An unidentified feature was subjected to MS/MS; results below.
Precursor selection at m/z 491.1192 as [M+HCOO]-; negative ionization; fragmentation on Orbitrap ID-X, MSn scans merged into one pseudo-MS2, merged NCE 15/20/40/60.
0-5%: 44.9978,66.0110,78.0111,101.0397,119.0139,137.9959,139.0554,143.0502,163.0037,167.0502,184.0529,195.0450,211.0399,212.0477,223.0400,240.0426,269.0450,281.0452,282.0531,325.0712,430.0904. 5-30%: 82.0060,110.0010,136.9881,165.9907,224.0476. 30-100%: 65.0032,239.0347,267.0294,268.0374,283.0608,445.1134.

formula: C22H22O10
rdbe: 12
groups: phenol, alcohol, methoxy, glycoside, benzene ring
smiles: COc1c(OC2OC(CO)C(O)C(O)C2O)cc2oc(-c3ccccc3)cc(=O)c2c1O
name: Oroxylin 7-O-glucoside
